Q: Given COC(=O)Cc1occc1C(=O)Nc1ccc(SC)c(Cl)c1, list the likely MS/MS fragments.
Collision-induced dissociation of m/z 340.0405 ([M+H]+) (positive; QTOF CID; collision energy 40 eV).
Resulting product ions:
mass: 81.0342; ab: 4; label: C5H5O+ / mass: 109.0288; ab: 55; label: C6H5O2+ / mass: 111.0447; ab: 4; label: C6H7O2+ / mass: 125.0238; ab: 3; label: C6H5O3+ / mass: 135.0082; ab: 3; label: C7H3O3+ / mass: 139.0395; ab: 100; label: C7H7O3+ / mass: 142.0656; ab: 7 / mass: 170.0604; ab: 16 / mass: 176.0265; ab: 13; label: C10H7ClN+ / mass: 177.0342; ab: 16 / mass: 183.9984; ab: 4; label: C8H7ClNS+ / mass: 198.0554; ab: 65; label: C12H8NO2+ / mass: 204.0215; ab: 3; label: C11H7ClNO+ / mass: 205.0292; ab: 19 / mass: 211.9935; ab: 10 / mass: 232.0165; ab: 3; label: C12H7ClNO2+ / mass: 233.0242; ab: 22 / mass: 244.0433; ab: 4; label: C13H10NO2S+ / mass: 245.0509; ab: 6; label: C13H11NO2S+ / mass: 280.0201; ab: 4; label: C13H11ClNO2S+
Ion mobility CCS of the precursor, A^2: 179.1
